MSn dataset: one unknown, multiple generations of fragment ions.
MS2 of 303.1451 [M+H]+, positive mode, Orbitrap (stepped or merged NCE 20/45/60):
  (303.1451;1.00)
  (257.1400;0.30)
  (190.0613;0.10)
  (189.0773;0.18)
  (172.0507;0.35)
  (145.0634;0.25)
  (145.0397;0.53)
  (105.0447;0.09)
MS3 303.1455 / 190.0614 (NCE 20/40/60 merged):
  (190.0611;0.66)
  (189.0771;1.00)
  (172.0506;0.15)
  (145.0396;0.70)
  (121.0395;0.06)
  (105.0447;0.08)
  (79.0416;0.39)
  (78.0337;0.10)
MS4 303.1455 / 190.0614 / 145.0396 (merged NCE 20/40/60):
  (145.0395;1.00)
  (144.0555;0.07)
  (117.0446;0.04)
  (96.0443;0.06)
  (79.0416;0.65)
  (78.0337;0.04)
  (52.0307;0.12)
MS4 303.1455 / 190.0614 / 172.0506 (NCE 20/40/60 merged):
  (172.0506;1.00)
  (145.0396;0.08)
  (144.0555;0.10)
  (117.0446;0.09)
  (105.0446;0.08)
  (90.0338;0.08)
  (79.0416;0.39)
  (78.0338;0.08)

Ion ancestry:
C15H19N4O3+, minus C6H11NO gives C9H8N3O2+, minus CH3NO gives C8H5N2O+
C15H19N4O3+, minus C6H11NO gives C9H8N3O2+, minus H2O gives C9H6N3O+
formula	C15H18N4O3
smiles	CCC(C)C(NC(=O)c1cnn(-c2cccnc2)c1)C(=O)O
